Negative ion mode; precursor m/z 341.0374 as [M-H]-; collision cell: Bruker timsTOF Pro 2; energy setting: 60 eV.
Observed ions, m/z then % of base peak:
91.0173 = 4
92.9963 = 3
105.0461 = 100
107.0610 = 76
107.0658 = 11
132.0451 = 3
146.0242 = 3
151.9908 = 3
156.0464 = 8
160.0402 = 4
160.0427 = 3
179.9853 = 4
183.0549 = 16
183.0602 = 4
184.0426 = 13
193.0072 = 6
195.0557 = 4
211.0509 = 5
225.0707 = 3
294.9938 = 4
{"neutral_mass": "342.0441", "precursor_ion": "C14H14ClN2O4S-", "fragments": "294.9938 C12H8ClN2O3S-; 107.0610 C6H7N2-; 105.0461 C6H5N2-", "formula": "C14H15ClN2O4S", "rdbe": "8", "groups": "methoxy, sulfonamide, benzene ring, pyridine, aryl chloride", "smiles": "COc1cc(S(=O)(=O)Nc2cc(C)ccn2)c(OC)cc1Cl"}
